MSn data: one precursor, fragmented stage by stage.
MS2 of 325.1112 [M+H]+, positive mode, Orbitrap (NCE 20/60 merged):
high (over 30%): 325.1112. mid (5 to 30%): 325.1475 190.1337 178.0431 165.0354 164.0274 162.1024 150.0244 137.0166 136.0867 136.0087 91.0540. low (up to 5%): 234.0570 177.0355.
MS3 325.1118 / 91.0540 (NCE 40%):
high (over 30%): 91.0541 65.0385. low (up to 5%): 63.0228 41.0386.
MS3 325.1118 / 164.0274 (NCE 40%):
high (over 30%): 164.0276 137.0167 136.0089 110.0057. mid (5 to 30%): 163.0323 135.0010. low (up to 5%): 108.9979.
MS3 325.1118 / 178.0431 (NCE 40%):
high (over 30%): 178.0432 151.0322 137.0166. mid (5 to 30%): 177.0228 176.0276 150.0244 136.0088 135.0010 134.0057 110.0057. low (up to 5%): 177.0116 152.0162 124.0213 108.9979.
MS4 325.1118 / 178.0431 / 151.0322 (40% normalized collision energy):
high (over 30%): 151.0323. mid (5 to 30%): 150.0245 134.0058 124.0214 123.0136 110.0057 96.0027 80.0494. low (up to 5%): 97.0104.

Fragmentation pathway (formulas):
C17H17N4OS+, minus C10H10N4OS gives C7H7+
C17H17N4OS+, minus C10H11NO gives C7H6N3S+
C17H17N4OS+, minus C9H9NO gives C8H8N3S+, minus CHN gives C7H7N2S+
Give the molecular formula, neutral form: C17H16N4OS. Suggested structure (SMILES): O=C1CN(c2ncnc3ccsc23)CCN1Cc1ccccc1.
